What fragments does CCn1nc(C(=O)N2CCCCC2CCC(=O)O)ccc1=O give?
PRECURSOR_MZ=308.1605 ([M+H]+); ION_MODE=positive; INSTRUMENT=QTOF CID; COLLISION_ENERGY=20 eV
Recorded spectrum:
M/Z,RelativeIntensity %
151.0508,100
308.1611,45
290.1505,28
123.0811,6
272.1396,4
140.1081,4
180.0772,3
262.1548,2
Ion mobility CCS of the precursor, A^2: 170.8
